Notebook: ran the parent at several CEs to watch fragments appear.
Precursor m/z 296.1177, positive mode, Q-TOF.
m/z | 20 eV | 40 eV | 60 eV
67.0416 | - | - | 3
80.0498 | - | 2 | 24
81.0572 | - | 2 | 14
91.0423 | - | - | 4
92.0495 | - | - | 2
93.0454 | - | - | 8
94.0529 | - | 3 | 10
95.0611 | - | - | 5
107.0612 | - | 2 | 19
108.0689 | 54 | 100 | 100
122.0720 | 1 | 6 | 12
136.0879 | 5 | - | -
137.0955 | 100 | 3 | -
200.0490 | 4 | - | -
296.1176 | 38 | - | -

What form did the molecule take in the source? [M+H]+. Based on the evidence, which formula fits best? C12H17N5O2S. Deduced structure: CCn1cc(S(=O)(=O)Nc2cccnc2N(C)C)cn1. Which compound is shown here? N-[2-(dimethylamino)pyridin-3-yl]-1-ethyl-1H-pyrazole-4-sulfonamide.
